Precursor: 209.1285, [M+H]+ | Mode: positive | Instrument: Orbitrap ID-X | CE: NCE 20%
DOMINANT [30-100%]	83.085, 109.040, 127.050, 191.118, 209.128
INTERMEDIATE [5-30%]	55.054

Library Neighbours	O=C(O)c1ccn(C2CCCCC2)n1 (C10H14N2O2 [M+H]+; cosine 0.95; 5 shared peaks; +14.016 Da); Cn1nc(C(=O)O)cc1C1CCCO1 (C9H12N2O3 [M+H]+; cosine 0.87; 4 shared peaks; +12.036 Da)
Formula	C11H16N2O2
Neutral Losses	H2O (water) to 191.118
Smiles	Cc1cc(C(=O)O)nn1C1CCCCC1
Name	1-cyclohexyl-5-methyl-1H-pyrazole-3-carboxylic acid
